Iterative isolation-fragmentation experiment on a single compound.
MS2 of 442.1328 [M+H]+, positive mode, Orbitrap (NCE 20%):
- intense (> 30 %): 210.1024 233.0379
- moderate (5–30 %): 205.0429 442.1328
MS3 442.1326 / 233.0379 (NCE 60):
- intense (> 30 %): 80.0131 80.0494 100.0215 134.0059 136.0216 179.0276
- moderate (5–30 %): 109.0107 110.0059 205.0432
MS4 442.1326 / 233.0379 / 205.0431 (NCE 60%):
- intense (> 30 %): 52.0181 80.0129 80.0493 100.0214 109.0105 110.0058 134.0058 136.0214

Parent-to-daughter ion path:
C24H20N5O2S+, minus C13H11N3 gives C11H9N2O2S+, minus CO gives C10H9N2OS+
Deduce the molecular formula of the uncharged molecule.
C24H19N5O2S
What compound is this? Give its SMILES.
CC(C(=O)Nc1ccccc1-c1cn2ccccc2n1)n1nc(-c2cccs2)ccc1=O
